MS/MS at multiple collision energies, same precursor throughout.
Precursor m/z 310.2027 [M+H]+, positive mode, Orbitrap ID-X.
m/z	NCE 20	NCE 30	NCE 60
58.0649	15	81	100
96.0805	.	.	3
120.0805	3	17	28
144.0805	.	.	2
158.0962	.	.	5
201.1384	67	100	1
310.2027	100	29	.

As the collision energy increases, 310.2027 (C18H24N5+) gives way to 58.0649 (C3H8N+) as the dominant ion.
1. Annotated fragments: 201.1384 C13H17N2+, 120.0805 C8H10N+, 58.0649 C3H8N+
2. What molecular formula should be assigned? C18H23N5
3. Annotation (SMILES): c1ccc(N2CC3CN(Cc4nnc5n4CCC5)CC3C2)cc1
